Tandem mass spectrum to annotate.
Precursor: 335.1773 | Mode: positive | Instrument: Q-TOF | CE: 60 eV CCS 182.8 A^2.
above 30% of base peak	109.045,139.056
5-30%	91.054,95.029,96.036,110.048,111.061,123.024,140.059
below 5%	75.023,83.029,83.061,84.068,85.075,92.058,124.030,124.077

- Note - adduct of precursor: [M+H]+
- Theoretical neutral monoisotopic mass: 334.1693
- Parent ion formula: C18H24FN2O3+
- Peak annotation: 139.056 C8H8FO+; 123.024 C7H4FO+; 109.045 C7H6F+; 95.029 C6H4F+; 91.054 C7H7+
- Note: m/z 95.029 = C6H4F+
- Which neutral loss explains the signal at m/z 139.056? C10H16N2O2
- Which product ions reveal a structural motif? 109.045 = fluorobenzyl, 91.054 = benzyl/tropylium
- Which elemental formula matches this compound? C18H23FN2O3
- How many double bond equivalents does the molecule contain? 8
- Predicted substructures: ester, amide, methoxy, tertiary amine, benzene ring, piperazine, aryl fluoride
- Please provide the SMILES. COC(=O)C(c1ccc(F)cc1)N1CCN(C(=O)C2CCC2)CC1
